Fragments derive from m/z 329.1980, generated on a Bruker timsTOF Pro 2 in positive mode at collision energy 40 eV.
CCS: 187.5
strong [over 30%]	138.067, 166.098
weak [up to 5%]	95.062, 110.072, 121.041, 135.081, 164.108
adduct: [M+H]+
candidate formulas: C18H24N4O2 (+2.4 ppm), C13H25ClN8 (+5.0 ppm), C13H24F4N4O (+6.4 ppm); 30 CHNOPSFCl formulas within 10 ppm
formula: C18H24N4O2
fragments: 166.098 C8H12N3O+, 138.067 C6H8N3O+, 135.081 C9H11O+
rdbe: 9
groups: methoxy, urea, benzene ring, pyrazole
name: N-(1-ethyl-3,5-dimethyl-1H-pyrazol-4-yl)-5-methoxy-1,2,3,4-tetrahydroisoquinoline-2-carboxamide
smiles: CCn1nc(C)c(NC(=O)N2CCc3c(cccc3OC)C2)c1C
